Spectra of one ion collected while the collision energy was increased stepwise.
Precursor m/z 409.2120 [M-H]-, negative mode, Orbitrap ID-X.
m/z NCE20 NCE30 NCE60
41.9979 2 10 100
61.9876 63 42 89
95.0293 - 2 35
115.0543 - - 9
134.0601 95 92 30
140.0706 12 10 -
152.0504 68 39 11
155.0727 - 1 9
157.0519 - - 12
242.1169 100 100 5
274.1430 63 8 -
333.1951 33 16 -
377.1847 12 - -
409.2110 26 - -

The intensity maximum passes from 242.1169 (C15H16NO2-) at low energy to 41.9979 (CNO-) at high energy.
Fragment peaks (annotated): 377.1847 C23H25N2O3-; 333.1951 C22H25N2O-; 274.1430 C16H20NO3-; 242.1169 C15H16NO2-; 140.0706 C7H10NO2-; 134.0601 C8H8NO-; 41.9979 CNO-
State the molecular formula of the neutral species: C24H30N2O4
Canonical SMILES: COC(=O)C(CC(C)C)NC(=O)C(Cc1ccccc1)NC(=O)c1ccc(C)cc1
